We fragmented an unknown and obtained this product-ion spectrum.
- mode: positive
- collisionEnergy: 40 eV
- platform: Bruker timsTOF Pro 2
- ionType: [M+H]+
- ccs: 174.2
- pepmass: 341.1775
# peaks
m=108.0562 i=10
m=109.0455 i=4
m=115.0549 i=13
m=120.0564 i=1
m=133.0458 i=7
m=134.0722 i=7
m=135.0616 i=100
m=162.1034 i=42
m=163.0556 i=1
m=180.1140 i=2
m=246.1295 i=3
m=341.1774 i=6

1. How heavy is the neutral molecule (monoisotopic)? 340.1699
2. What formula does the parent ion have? C19H22FN4O+
3. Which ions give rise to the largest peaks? 246.1295 C15H17FNO+, 135.0616 C9H8F+, 133.0458 C9H6F+, 109.0455 C7H6F+
4. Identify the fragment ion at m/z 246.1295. C15H17FNO+
5. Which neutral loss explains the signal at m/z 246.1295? C4H5N3
6. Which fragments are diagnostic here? 109.0455 = fluorobenzyl
7. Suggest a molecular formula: C19H21FN4O
8. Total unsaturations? 11
9. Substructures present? amide; aniline nitrogen; benzene ring; piperidine; aryl fluoride
10. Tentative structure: O=C(NC1CCCN(c2cccnn2)C1)C1(c2ccccc2F)CC1
